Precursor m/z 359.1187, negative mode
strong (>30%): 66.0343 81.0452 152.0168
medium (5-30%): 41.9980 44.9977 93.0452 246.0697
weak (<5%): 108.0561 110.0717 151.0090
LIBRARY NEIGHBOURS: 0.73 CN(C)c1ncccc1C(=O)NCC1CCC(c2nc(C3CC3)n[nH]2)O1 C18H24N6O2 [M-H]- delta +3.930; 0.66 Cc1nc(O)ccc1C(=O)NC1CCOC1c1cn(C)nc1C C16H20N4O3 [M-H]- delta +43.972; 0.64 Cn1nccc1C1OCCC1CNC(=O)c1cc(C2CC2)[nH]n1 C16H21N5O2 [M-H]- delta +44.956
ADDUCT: [M+HCOO]-
NEUTRAL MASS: 314.1201
FORMULA: C16H18N4OS
FRAGMENTS: 81.0452 C4H5N2-, 66.0343 C4H4N-, 41.9980 CNO-
SMILES: O=C(CC(c1ccsc1)n1cccc1)NCCc1cnc[nH]1
INSTRUMENT: Orbitrap ID-X
COLLISION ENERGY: NCE 60
